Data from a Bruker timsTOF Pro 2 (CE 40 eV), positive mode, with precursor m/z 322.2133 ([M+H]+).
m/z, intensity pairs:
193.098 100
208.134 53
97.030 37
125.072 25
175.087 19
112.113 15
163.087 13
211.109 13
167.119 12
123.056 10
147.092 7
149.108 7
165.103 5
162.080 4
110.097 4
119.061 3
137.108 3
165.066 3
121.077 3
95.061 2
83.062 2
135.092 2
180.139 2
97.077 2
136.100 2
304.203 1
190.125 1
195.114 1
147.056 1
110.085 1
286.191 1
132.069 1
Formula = C17H27N3O3
Smiles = C1COC(c2nccn2CC)C1C(=O)N(CC(C)(C)O)C1CC1
